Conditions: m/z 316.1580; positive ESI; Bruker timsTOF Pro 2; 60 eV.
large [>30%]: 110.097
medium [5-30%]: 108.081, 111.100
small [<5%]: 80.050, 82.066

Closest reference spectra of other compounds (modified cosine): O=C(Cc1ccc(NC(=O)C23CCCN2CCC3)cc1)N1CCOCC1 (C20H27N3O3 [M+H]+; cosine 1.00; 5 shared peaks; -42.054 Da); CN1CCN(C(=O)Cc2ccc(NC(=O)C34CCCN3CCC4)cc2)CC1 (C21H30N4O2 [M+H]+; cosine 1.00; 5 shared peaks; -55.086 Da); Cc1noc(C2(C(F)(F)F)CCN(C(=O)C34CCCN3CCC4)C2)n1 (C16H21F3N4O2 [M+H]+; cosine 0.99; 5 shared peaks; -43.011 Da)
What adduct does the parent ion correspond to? [M+H]+
Possible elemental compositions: C10H20F3N5O3 (-3.5 ppm), C10H26ClN5O2S (+3.6 ppm), C16H18FN5O (+3.8 ppm); 32 CHNOPSFCl formulas within 10 ppm
So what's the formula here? C16H18FN5O
What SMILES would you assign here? O=C(Nc1ccn(-c2ncccc2F)n1)C12CCCN1CCC2
